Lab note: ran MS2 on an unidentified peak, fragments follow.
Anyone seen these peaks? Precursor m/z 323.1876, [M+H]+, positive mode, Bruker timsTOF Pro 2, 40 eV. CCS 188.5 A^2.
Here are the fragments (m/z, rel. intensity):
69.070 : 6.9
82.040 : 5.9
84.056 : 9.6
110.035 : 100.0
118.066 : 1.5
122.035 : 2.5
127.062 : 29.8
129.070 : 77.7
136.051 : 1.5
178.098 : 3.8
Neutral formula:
C19H22N4O
Tentative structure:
CC(C1CC1)n1cc(NC(=O)N2C3CCC2c2ccccc23)cn1
Proposed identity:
N-[1-(1-cyclopropylethyl)-1H-pyrazol-4-yl]-11-azatricyclo[6.2.1.0,2,7]undeca-2,4,6-triene-11-carboxamide
